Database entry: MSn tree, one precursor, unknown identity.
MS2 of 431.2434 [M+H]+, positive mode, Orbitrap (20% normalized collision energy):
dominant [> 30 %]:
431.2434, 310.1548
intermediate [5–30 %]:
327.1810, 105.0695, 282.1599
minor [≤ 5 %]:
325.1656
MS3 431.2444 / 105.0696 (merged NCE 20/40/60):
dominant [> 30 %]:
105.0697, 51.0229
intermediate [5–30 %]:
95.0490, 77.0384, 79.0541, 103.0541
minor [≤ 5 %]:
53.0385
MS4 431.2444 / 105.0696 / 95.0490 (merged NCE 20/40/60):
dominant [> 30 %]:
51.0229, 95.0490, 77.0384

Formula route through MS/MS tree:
C26H31N4O2+, minus C18H22N4O2 gives C8H9+
What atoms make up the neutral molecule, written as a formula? C26H30N4O2. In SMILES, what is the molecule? CCc1ccc(Oc2nccnc2N2CCC(C(=O)NC(C)c3ccccc3)CC2)cc1.
